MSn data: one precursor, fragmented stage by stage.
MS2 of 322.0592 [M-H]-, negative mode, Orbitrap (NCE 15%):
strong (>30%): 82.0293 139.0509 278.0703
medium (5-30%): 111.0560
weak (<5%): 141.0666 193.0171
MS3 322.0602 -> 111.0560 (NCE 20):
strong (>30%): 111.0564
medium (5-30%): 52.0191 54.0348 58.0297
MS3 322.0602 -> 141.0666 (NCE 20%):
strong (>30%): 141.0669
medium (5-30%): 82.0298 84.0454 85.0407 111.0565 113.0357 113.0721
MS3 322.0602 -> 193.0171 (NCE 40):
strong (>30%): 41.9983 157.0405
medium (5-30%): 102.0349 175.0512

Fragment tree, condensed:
C14H13ClN3O4- -(C9H6ClNO3)-> C5H7N2O-
C14H13ClN3O4- -(C8H4ClNO2)-> C6H9N2O2-
C14H13ClN3O4- -(C5H7NO3)-> C9H6ClN2O-
1. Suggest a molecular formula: C14H14ClN3O4
2. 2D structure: CN1N=C(C(=O)NC(C(=O)O)c2ccc(Cl)cc2)CCC1=O
